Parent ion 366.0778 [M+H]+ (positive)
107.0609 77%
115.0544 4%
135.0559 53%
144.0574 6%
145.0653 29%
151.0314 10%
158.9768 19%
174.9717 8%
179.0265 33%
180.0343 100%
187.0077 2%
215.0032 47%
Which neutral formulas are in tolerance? C11H15N3O11 (-0.4 ppm), C17H17Cl2N3O2 (+2.0 ppm), C10H10F3N7O5 (+2.7 ppm), C13H10ClF2N9 (-2.9 ppm), C16H13F6NS (+8.9 ppm); 129 CHNOPSFCl formulas within 10 ppm. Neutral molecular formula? C17H17Cl2N3O2. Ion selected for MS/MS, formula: C17H18Cl2N3O2+. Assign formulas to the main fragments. 215.0032 C10H9Cl2O+, 135.0559 C7H7N2O+, 107.0609 C6H7N2+. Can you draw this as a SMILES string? O=C(CCc1ccncn1)NC1CCCOc2c1ccc(Cl)c2Cl. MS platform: Bruker timsTOF Pro 2. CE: 40 eV. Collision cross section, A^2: 186.1.
